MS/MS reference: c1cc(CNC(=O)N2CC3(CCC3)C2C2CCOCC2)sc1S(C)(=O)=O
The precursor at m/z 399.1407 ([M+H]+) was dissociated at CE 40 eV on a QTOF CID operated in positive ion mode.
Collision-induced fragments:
79.055:19 83.050:13 91.055:27 93.071:45 105.071:29 107.086:15 113.006:100 119.087:33 121.102:30 147.118:19 174.989:58 182.155:21
